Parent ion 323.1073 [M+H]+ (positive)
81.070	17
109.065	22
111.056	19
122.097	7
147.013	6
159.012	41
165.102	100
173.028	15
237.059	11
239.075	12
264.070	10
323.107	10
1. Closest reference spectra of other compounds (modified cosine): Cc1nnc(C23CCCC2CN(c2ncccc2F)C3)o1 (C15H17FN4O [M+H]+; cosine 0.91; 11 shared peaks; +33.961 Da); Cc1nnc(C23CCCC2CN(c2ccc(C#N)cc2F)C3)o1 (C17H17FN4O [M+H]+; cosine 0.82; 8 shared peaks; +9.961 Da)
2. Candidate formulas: C15H16ClFN4O (+1.1 ppm), C20H15FO3 (-1.5 ppm), C18H15ClN4 (+4.7 ppm), C17H16F2O4 (-5.1 ppm); 69 CHNOPSFCl formulas within 10 ppm
3. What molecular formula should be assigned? C15H16ClFN4O
4. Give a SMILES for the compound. Cc1nnc(C23CCCC2CN(c2ncc(Cl)cc2F)C3)o1
5. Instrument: Bruker timsTOF Pro 2
6. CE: 40 eV
7. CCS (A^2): 168.7
